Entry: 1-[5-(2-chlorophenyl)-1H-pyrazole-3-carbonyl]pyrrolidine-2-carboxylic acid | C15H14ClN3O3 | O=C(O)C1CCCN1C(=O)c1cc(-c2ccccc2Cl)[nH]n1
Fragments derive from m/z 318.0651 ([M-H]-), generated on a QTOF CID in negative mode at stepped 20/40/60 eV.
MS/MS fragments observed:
strong (>30%): 274.075 [C14H13ClN3O-]
medium (5-30%): 177.022 [C9H6ClN2-] 238.098 [C14H12N3O-] 318.065 [C15H13ClN3O3-]
weak (<5%): 246.044 [C12H9ClN3O-]
